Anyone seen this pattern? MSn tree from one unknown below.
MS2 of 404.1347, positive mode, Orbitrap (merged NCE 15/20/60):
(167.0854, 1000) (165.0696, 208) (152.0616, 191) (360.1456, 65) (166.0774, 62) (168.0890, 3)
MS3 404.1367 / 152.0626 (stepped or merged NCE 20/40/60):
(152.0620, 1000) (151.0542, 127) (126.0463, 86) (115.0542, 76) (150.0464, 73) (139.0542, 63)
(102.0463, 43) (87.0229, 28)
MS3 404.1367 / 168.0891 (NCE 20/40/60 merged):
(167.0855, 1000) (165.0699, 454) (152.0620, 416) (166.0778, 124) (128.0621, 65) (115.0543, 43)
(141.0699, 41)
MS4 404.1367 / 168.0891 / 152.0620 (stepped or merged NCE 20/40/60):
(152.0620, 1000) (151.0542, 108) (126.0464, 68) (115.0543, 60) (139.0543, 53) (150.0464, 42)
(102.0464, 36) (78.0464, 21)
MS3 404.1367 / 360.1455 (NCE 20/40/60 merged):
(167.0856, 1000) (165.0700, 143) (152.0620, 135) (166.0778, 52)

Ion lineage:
C21H18N5O4+, minus CO2 gives C20H18N5O2+
1. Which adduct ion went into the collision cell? [M+H]+
2. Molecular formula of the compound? C21H17N5O4
3. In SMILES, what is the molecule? O=C(O)Cn1cnc2c(NC(=O)OC(c3ccccc3)c3ccccc3)ncnc21
